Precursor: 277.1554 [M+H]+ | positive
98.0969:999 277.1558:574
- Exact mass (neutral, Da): 276.1474
- Assigned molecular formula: C15H20N2O3
- Main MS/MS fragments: 98.0969 C6H12N+
- What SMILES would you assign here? Cc1ccc(NC(=O)C2CCCCN2C)cc1C(=O)O
- Instrument: Bruker timsTOF Pro 2
- CE: 20 eV
- CCS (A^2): 166.4
